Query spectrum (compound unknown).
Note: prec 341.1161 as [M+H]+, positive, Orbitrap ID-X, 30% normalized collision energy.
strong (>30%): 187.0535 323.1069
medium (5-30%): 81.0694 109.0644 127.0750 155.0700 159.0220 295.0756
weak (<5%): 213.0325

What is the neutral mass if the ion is [M+H]+? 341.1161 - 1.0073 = 340.1088 Da.
formula_candidates=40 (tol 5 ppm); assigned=C15H20N2O5S; error=-1.4 ppm; rdbe=7
Explained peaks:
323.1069 C15H19N2O4S+, loss of water (H2O)
295.0756 C13H15N2O4S+, loss of ethanol (C2H6O)
213.0325 C8H9N2O3S+, loss of C7H12O2
187.0535 C7H11N2O2S+, loss of C8H10O3
159.0220 C5H7N2O2S+, loss of C10H14O3
155.0700 C8H11O3+, loss of C7H10N2O2S
127.0750 C7H11O2+, loss of C8H10N2O3S
109.0644 C7H9O+, loss of C8H12N2O4S
81.0694 C6H9+, loss of C9H12N2O5S
These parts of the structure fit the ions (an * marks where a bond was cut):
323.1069 *C(=O)C1CCCCC1C(=O)Nc1nc(C)c(C(=O)OCC)s1
295.0756 *C(=O)c1sc(NC(=O)C2CCCCC2C(=O)O)nc1C
213.0325 *C(=O)Nc1nc(C)c(C(=O)OCC)s1
187.0535 *Nc1nc(C)c(C(=O)OCC)s1
Our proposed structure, CCOC(=O)c1sc(NC(=O)C2CCCCC2C(=O)O)nc1C, matches the formula C15H20N2O5S.
